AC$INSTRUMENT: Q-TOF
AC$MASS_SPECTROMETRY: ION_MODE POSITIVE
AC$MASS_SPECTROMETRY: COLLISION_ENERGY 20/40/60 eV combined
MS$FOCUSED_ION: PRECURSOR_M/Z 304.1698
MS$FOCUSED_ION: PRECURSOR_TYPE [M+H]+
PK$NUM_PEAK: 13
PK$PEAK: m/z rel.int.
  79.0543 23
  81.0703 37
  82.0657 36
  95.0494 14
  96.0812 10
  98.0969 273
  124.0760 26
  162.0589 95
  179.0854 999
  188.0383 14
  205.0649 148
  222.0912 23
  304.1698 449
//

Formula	C13H25N3O3S
Groups	sulfonamide, urea, piperidine
Smiles	CC1CCC(NC(=O)N2CCC(CS(N)(=O)=O)CC2)C1
